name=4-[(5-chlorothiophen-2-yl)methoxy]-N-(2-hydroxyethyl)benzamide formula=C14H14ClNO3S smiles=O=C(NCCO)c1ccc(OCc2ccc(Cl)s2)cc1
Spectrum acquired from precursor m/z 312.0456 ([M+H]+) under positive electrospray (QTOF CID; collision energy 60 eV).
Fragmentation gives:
Mass = 130.972; 87.000; 94.995; 78.941; 96.003; 68.979
intensity = 100; 13; 7; 7; 5; 2
ann = C5H4ClS+; -; C5H3S+; -; C5H4S+; -
CCS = 176.9
